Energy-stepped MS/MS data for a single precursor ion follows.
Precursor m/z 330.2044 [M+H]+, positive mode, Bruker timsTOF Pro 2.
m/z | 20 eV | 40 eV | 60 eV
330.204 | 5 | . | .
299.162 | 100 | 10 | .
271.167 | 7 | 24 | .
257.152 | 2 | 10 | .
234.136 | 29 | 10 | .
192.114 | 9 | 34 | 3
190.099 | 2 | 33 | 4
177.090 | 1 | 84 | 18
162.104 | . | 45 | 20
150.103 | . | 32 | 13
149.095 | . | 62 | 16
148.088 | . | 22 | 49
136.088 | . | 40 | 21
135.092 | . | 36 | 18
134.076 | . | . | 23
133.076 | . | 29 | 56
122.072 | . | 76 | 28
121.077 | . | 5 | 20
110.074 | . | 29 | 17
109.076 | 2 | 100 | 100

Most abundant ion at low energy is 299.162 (C15H19N6O+); at high energy it is 109.076 (C6H9N2+).
{"fragments": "299.162 C15H19N6O+; 271.167 C14H19N6+; 257.152 C13H17N6+; 234.136 C11H16N5O+; 192.114 C10H14N3O+; 190.099 C10H12N3O+; 162.104 C9H12N3+; 150.103 C8H12N3+", "formula": "C16H23N7O", "smiles": "Cc1c(C2C(NCc3nc(C4CC4)n[nH]3)CC(=O)N2C)cnn1C"}
